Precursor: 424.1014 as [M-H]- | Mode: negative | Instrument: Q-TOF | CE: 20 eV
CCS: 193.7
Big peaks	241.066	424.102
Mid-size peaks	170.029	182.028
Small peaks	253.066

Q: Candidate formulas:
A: C18H23N3O5S2 (+1.8 ppm), C16H14F3N7O4 (+6.4 ppm), C15H25Cl2N5O3S (+7.4 ppm), C11H23ClF3N7OS2 (+9.6 ppm); 220 CHNOPSFCl formulas within 10 ppm
Q: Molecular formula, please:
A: C18H23N3O5S2
Q: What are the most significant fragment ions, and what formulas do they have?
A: 182.028 C8H8NO2S-, 170.029 C7H8NO2S-
Q: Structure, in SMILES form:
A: Cc1ccc(S(=O)(=O)NCCC(=O)NCCc2ccc(S(N)(=O)=O)cc2)cc1
Q: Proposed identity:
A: 3-(4-methylbenzenesulfonamido)-N-[2-(4-sulfamoylphenyl)ethyl]propanamide
